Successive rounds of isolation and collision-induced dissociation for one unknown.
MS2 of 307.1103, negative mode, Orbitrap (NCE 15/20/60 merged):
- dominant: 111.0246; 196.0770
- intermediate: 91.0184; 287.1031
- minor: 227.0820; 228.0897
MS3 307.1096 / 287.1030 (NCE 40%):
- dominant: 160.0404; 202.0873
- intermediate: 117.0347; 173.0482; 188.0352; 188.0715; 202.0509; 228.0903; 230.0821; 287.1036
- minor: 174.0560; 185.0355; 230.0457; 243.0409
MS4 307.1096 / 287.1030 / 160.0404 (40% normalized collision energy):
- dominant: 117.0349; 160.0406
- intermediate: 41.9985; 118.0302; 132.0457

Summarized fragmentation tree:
C15H16FN2O4-, minus FH gives C15H15N2O4-, minus C6H9NO2 gives C9H6NO2-
Which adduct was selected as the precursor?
[M-H]-
Molecular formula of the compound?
C15H17FN2O4
Compound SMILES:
CCCN(C(=O)c1c(O)cccc1F)C1CC(=O)N(C)C1=O
